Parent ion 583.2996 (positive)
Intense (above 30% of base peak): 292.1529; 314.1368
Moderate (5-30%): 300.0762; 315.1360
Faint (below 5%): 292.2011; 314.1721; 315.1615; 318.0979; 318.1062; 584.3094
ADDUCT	[2M+H]+
FORMULA	C16H21NO4
FRAGMENTS	292.1529 C16H22NO4+
RDBE	7
INSTRUMENT	Bruker timsTOF Pro 2
COLLISION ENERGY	20 eV
CCS	227.2
